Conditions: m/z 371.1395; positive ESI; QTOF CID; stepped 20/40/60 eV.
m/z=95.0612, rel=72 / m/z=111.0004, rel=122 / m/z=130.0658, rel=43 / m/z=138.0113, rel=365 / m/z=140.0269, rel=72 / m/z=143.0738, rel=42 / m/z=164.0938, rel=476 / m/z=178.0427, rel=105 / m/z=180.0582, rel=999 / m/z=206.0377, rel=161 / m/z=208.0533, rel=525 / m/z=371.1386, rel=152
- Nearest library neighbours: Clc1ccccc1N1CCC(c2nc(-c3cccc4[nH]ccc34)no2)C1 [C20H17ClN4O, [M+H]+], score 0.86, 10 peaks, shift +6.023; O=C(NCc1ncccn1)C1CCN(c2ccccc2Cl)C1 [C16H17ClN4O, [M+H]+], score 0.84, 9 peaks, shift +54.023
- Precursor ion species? [M+H]+
- So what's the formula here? C18H19ClN6O
- Label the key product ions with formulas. 180.0582 C10H11ClN+, 178.0427 C10H9ClN+, 164.0938 C7H10N5+, 138.0113 C7H5ClN+, 111.0004 C6H4Cl+
- What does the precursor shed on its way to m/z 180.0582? C8H9N5O
- Canonical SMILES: CN(C)c1cnc(-c2noc(C3CCN(c4ccccc4Cl)C3)n2)cn1
- Compound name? 5-{5-[1-(2-chlorophenyl)pyrrolidin-3-yl]-1,2,4-oxadiazol-3-yl}-N,N-dimethylpyrazin-2-amine
